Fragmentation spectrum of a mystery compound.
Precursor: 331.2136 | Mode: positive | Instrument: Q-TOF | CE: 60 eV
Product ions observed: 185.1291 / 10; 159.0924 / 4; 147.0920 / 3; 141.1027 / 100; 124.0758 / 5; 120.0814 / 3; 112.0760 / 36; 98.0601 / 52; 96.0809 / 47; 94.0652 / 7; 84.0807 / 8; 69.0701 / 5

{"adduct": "[M+H]+", "formula": "C18H26N4O2", "groups": "amide, alcohol, tertiary amine, benzene ring, piperidine, imidazole", "smiles": "Cc1cc2ncn(CC(O)CN3CCC(C(N)=O)CC3)c2cc1C"}
